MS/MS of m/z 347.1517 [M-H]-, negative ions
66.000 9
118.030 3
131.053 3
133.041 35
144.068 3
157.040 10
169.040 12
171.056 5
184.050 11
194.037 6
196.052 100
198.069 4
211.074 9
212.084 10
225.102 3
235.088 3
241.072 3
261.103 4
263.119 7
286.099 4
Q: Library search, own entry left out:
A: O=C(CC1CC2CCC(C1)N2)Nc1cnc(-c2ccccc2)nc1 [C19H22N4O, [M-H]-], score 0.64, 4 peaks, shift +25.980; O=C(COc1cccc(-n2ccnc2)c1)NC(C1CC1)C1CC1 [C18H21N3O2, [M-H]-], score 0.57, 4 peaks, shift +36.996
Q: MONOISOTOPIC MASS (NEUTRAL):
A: 348.1586
Q: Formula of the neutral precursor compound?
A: C20H20N4O2
Q: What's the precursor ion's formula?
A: C20H19N4O2-
Q: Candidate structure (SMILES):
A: N(C(=O)c1ccc(C)cc1)c1ccc(-n2ncc(C(N)=O)c2CC)cc1
Q: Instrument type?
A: Bruker timsTOF Pro 2
Q: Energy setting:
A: 60 eV
Q: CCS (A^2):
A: 196.5
